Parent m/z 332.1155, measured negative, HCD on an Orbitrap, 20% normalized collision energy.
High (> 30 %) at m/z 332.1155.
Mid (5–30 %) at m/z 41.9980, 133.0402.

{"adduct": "[M-H]-", "neutral_mass": "333.1226", "formula": "C18H15N5O2", "precursor_ion": "C18H14N5O2-", "fragments": "133.0402 C7H5N2O-, 41.9980 CNO-", "rdbe": "14", "smiles": "c1cc(-c2cc(C(=O)Nc3cccc(-n4ccc(C)n4)c3)[nH]n2)co1"}
